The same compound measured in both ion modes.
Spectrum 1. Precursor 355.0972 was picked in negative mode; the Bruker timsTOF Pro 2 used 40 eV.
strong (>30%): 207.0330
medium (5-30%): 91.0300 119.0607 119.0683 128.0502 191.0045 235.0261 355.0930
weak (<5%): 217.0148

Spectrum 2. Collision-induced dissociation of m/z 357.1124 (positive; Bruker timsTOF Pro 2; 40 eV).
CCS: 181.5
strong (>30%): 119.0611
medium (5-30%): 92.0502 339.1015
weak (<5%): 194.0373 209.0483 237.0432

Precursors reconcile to 356.1045 from 355.0972 as [M-H]-, 356.1051 from 357.1124 as [M+H]+.
Question: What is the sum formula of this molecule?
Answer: C18H17ClN4O2
Question: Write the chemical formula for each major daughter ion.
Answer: from the [M-H]- precursor, 235.0261 C12H3N4O2-, 207.0330 C10H8ClN2O-, 128.0502 C9H6N-, 119.0607 C7H7N2-, 91.0300 C5H3N2-
Question: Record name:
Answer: N-[2-chloro-5-(2-oxopyrrolidin-1-yl)phenyl]-2-cyclopropylpyrimidine-4-carboxamide
Question: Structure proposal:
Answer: C1CC(=O)N(c2ccc(Cl)c(NC(=O)c3ccnc(C4CC4)n3)c2)C1
